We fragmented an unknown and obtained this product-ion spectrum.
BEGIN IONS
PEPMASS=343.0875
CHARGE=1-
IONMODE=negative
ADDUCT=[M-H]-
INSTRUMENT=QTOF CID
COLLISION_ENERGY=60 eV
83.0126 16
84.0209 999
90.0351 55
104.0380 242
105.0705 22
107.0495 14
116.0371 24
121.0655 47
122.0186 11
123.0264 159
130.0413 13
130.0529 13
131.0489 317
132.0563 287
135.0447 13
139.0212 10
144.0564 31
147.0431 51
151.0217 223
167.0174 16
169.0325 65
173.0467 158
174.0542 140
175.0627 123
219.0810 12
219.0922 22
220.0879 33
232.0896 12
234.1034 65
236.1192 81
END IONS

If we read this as [M-H]-, the neutral should be 343.0875 + 1.0073 = 344.0948 Da.
Note: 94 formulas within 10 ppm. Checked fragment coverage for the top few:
C16H16N4O3S +1.4 ppm, 100%
C13H17FN4O4S -2.0 ppm, 100%
C14H18FN2O5P +3.0 ppm, 100%
C14H21N2O4PS -3.5 ppm, 100%
Parsimony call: C16H16N4O3S (+1.4 ppm, RDBE 11) beats C13H17FN4O4S, which covers the fragments equally but needs more heteroatom kinds.
Formulas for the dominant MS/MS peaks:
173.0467 C8H5N4O-, loss of C8H10O2S
151.0217 C8H7OS-, loss of C8H8N4O2
132.0563 C7H6N3-, loss of C9H9NO3S
123.0264 C7H7S-, loss of C9H8N4O3
84.0209 C2H2N3O-, loss of C14H13NO2S
Annotation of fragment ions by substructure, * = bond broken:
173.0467 *Nc1cccc(-n2cn[nH]c2=O)c1
84.0209 *n1cn[nH]c1=O
Solution: 2,5-dimethyl-N-[3-(5-oxo-4,5-dihydro-1H-1,2,4-triazol-4-yl)phenyl]benzene-1-sulfonamide (C16H16N4O3S), SMILES Cc1ccc(C)c(S(=O)(=O)Nc2cccc(-n3cn[nH]c3=O)c2)c1.
